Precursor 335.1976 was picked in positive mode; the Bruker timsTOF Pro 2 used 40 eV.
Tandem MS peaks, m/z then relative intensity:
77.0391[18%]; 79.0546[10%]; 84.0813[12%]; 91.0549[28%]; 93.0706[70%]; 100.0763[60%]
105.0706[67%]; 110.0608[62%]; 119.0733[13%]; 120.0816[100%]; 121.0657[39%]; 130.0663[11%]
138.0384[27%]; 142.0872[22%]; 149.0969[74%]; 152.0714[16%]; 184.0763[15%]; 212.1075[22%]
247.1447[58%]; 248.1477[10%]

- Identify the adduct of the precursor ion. [M+H]+
- Neutral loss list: C4H8O2 (C4H8O2) to 247.1447
- What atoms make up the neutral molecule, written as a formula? C18H26N2O4
- Detected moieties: amide, alcohol, benzene ring, piperidine
- 2D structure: c1cc(CNC(=O)C2(O)CCCN(C(C)=O)C2)ccc1COCC
